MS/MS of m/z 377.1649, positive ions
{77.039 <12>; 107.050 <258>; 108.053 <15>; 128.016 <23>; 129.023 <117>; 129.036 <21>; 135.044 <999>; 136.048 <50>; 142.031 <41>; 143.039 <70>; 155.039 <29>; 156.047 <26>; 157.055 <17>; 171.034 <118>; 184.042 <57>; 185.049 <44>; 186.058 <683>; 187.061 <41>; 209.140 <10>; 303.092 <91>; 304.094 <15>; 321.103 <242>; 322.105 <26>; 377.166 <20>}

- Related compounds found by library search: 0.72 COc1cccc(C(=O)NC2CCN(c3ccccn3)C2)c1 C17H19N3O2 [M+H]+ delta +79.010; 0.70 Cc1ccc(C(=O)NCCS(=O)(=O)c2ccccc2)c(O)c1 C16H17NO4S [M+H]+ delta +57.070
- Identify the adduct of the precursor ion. [M+H]+
- Formula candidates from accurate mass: C18H22ClFN6 (-0.6 ppm), C18H24N4O3S (+1.9 ppm), C14H23F2N6O2P (-3.2 ppm), C16H26F5O2P (-3.8 ppm), C16H21FN8S (-4.7 ppm); 97 CHNOPSFCl formulas within 10 ppm
- Best-fit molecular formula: C18H24N4O3S
- Annotate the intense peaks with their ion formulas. 321.103 C14H17N4O3S+, 303.092 C14H15N4O2S+, 185.049 C6H9N4OS+, 135.044 C8H7O2+, 107.050 C7H7O+
- Which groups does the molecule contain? carboxylic acid; thioether; benzene ring; morpholine
- SMILES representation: CC(C)Cn1c(SCc2ccc(C(=O)O)cc2)nnc1N1CCOCC1
- Instrument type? Bruker timsTOF Pro 2
- Which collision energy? 40 eV
- Collision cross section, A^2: 187.0
